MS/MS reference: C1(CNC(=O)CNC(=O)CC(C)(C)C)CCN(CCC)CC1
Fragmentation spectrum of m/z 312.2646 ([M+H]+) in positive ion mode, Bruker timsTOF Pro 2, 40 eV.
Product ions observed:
| m/z | rel. int. | ion |
|---|---|---|
| 71.0855 | 2 | C5H11+ |
| 98.0968 | 9 | C6H12N+ |
| 99.0807 | 11 | C6H11O+ |
| 138.1282 | 5 | C9H16N+ |
| 140.1440 | 100 | C9H18N+ |
| 155.1188 | 6 | C8H15N2O+ |
| 157.1708 | 5 | C9H21N2+ |
| 167.1553 | 7 | C10H19N2+ |
| 212.1770 | 3 | C11H22N3O+ |
| 214.1923 | 65 | C11H24N3O+ |
| 312.2641 | 5 | C17H34N3O2+ |
CCS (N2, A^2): 173.4
